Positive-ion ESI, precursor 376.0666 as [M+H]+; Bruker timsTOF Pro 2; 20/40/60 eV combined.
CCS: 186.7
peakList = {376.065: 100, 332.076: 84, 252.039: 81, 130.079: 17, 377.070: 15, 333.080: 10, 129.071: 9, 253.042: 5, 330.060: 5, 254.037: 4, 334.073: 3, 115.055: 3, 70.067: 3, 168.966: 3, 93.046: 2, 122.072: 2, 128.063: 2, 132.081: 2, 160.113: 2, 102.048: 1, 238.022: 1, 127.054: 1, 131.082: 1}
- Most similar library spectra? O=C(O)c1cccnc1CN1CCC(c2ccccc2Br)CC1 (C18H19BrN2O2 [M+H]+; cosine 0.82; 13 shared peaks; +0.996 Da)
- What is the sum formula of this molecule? C17H18BrN3O2
- Parent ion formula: C17H19BrN3O2+
- Structure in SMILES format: c1nc(CN2CCC(c3ccccc3Br)CC2)cnc1C(=O)O
- Putative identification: 5-{[4-(2-bromophenyl)piperidin-1-yl]methyl}pyrazine-2-carboxylic acid
